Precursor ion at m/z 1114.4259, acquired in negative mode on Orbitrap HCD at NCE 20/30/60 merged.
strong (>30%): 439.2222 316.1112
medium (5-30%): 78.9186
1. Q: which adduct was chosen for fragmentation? [M+Cl]-
2. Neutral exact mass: 1079.4593
3. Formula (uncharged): C57H70ClN7O10S
4. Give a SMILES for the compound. CC(=O)N1c2ccc(-c3ccc(C(=O)NCCOCCOCCOCCOCC(=O)NC(C(=O)N4CC(O)CC4C(=O)NCc4ccc(-c5scnc5C)cc4)C(C)(C)C)cc3)cc2C(Nc2ccc(Cl)cc2)CC1C
5. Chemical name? MZP-55
